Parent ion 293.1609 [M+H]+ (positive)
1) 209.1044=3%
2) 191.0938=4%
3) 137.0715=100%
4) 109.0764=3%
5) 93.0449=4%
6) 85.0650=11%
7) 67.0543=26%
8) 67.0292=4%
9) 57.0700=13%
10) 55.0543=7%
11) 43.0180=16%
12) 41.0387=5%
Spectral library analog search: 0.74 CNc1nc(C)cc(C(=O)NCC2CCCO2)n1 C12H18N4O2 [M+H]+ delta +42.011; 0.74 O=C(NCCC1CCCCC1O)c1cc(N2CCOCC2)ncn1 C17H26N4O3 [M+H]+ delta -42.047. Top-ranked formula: C14H20N4O3. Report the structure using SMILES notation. O=C(NCC1CCCO1)c1cc(N2CCOCC2)ncn1. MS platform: Orbitrap ID-X. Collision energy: 60% (normalized).
